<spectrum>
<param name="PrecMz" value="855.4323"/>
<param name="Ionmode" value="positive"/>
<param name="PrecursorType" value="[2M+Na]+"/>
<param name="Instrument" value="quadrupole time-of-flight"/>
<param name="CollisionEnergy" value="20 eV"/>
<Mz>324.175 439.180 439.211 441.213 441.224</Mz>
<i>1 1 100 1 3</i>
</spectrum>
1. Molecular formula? C25H28N4O2
2. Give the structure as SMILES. CC(c1ccccc1)N1CC(C(=O)N(C)Cc2cnn(Cc3ccccc3)c2)CC1=O
